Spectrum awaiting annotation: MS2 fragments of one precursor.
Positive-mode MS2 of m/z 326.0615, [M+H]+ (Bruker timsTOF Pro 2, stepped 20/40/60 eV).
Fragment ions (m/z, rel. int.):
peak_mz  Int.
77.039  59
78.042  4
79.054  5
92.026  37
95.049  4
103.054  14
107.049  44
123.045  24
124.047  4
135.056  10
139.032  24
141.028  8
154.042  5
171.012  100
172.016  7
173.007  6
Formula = C15H16ClNO3S
Smiles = c1ccc(Cl)cc1CCNS(=O)(=O)c1ccc(OC)cc1
